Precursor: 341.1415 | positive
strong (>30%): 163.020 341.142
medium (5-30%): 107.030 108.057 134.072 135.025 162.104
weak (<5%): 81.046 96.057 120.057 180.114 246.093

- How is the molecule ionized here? [M+H]+
- Possible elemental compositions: C15H26F2O2S2 (0.0 ppm), C18H17FN4O2 (+2.0 ppm), C10H16N10O4 (-4.0 ppm), C14H26Cl2N2O3 (+6.4 ppm), C16H25N2O2PS (-9.4 ppm); 63 CHNOPSFCl formulas within 10 ppm
- Elemental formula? C18H17FN4O2
- Predicted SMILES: O=C(NC1CCCN(c2cccnn2)C1)c1cc(F)cc2ccoc12
- Instrument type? Bruker timsTOF Pro 2
- Energy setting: stepped 20/40/60 eV
- Collision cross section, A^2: 176.5
